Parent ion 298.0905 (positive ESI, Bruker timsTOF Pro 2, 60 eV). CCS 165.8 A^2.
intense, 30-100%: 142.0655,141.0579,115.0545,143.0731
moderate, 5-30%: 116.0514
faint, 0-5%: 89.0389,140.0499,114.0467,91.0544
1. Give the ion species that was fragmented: [M+H]+
2. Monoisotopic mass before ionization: 297.0823
3. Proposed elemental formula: C17H15NO2S
4. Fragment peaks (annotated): 143.0731 C10H9N+, 142.0655 C10H8N+, 141.0579 C10H7N+, 140.0499 C10H6N+, 89.0389 C7H5+
5. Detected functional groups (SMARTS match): sulfone, benzene ring, pyridine
6. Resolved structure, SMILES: Cc1ccc(S(=O)(=O)Cc2cccc3cccnc23)cc1
